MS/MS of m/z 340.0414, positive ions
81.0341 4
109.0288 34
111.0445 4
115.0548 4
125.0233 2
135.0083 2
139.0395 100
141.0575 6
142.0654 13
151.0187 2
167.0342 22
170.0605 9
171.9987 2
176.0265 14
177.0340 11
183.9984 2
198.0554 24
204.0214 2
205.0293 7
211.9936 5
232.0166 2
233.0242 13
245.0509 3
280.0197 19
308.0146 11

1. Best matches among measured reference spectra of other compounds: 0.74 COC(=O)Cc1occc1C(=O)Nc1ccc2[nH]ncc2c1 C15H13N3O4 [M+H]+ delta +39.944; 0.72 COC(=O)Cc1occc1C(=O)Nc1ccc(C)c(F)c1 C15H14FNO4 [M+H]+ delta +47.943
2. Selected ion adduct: [M+H]+
3. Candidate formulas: C15H14ClNO4S (+2.7 ppm), C11H12F3N3O2S2 (+5.4 ppm), C7H13Cl2F2N5O4 (+8.4 ppm); 105 CHNOPSFCl formulas within 10 ppm
4. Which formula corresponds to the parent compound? C15H14ClNO4S
5. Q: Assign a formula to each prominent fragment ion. 308.0146 C14H11ClNO3S+; 280.0197 C13H11ClNO2S+; 198.0554 C12H8NO2+; 176.0265 C10H7ClN+; 167.0342 C8H7O4+; 139.0395 C7H7O3+; 109.0288 C6H5O2+; 81.0341 C5H5O+
6. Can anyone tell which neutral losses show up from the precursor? CH4O (methanol) to 308.0146
7. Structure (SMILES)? o1ccc(C(=O)Nc2ccc(SC)c(Cl)c2)c1CC(=O)OC
8. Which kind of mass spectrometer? Bruker timsTOF Pro 2
9. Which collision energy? stepped 20/40/60 eV
10. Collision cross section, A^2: 179.1
